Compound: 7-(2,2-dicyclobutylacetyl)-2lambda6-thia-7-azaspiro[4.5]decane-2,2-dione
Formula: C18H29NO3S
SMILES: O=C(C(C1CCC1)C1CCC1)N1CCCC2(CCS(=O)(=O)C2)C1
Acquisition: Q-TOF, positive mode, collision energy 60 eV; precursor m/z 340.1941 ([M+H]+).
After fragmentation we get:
-----
[79.055, 100] = C6H7+
[91.055, 80] = C7H7+
[77.039, 59] = C6H5+
[93.071, 35] = C7H9+
[81.071, 28] = C6H9+
[105.071, 28] = C8H9+
[107.086, 23] = C8H11+
[136.076, 22] = C8H10NO+
[150.092, 18] = C9H12NO+
[122.097, 12] = C8H12N+
[123.068, 12] = C7H9NO+
[94.066, 9] = C6H8N+
[96.082, 9] = C6H10N+
[110.097, 8] = C7H12N+
[108.082, 7] = C7H10N+
[122.061, 6] = C7H8NO+
[67.055, 5] = C5H7+
[151.100, 5] = C9H13NO+
[129.056, 5]
[120.081, 5] = C8H10N+
-----
Ion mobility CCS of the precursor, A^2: 177.8
